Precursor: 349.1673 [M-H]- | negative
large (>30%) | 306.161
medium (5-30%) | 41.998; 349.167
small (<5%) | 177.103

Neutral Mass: 350.1743
Formula: C20H22N4O2
Fragments: 306.161 C19H20N3O-; 41.998 CNO-
Neutral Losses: CHNO (isocyanic acid) to 306.161
Smiles: CC(NC(=O)C(Cc1c[nH]c2ccccc12)NC(N)=O)c1ccccc1
Instrument: Orbitrap ID-X
Collision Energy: 15% (normalized)
